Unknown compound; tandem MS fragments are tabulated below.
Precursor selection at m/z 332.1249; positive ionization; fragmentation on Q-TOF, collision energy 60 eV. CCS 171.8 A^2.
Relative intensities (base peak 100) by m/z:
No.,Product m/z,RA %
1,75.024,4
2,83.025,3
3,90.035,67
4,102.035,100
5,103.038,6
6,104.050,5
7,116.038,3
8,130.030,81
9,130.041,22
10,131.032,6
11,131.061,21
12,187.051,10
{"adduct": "[M+H]+", "formula": "C16H17N3O5", "groups": "carboxylic acid; amide; benzene ring; morpholine", "smiles": "Cc1noc(-c2ccccc2C(=O)N2CCOC(CC(=O)O)C2)n1"}
